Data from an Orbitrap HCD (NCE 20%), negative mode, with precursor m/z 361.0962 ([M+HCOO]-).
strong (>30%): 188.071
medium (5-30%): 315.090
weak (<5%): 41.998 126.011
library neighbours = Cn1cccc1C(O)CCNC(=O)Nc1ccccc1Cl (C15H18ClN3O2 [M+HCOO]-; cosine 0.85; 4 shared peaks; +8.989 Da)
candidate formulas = C17H17ClN2O2 (+0.4 ppm), C16H17N2O3P (+1.0 ppm), C7H15ClF2N8O2 (+1.7 ppm), C9H21ClN4O4S (+2.5 ppm), C15H22ClO3P (-4.8 ppm); 27 CHNOPSFCl formulas within 5 ppm
formula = C17H17ClN2O2
diagnostic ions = 41.998 = cyanate
smiles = O=C(NCC1(O)CCc2ccccc21)Nc1ccccc1Cl
